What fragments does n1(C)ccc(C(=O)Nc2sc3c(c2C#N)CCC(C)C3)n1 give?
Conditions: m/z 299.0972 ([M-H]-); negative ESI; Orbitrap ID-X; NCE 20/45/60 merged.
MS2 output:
54.0344 (3.9); 81.0452 (7.9) = C4H5N2-; 109.0402 (3.3) = C5H5N2O-; 148.0093 (4.1) = C7H4N2S-; 174.9963 (4.3) = C8H3N2OS-; 190.0563 (10.2) = C10H10N2S-; 257.0495 (12.7) = C12H9N4OS-; 299.0972 (100.0) = C15H15N4OS-
